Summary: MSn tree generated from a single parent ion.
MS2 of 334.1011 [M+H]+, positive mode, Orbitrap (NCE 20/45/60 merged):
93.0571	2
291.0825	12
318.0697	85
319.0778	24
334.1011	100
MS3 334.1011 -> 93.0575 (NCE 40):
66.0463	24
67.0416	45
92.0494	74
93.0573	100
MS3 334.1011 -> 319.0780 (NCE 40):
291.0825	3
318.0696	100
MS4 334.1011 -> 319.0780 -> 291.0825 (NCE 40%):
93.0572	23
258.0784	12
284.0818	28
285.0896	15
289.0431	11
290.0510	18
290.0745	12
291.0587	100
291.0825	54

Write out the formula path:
C19H16N3OS+ -(C13H9N2OS)-> C6H7N+
C19H16N3OS+ -(CH3)-> C18H13N3OS+ -(CO)-> C17H13N3S+
Q: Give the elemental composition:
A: C19H15N3OS
Q: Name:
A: 6-(2-methoxyphenyl)-2-[(4-pyridinylmethyl)sulfanyl]nicotinonitrile
Q: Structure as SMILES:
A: n1c(-c2ccccc2OC)ccc(C#N)c1SCc1ccncc1
